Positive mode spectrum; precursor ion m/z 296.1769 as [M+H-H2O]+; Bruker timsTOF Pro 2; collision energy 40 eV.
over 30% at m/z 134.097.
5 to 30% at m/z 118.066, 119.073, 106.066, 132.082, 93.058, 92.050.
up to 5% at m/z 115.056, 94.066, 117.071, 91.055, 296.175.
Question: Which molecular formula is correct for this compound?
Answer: C18H23N3O2
Question: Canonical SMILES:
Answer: CCOc1cccc(CC(=O)NC(C)CNc2ccccc2)n1
